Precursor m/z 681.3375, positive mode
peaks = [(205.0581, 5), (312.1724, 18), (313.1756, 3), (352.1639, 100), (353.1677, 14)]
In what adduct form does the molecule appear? [2M+Na]+. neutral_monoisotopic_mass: 329.1739. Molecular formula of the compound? C18H23N3O3. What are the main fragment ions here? 352.1639 C18H23N3NaO3+; 205.0581 C8H10N2NaO3+. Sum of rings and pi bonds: 9. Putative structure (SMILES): Cc1c(C(=O)N(C)C(CO)Cc2ccccc2)nn2c1OCCC2. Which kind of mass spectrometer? Bruker timsTOF Pro 2. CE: 60 eV. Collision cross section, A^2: 256.9.
